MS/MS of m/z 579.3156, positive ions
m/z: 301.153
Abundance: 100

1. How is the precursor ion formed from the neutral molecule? [2M+Na]+
2. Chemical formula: C15H22N2O3
3. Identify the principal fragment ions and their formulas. 301.153 C15H22N2NaO3+
4. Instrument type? Bruker timsTOF Pro 2
5. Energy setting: 20 eV
6. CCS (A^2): 235.6
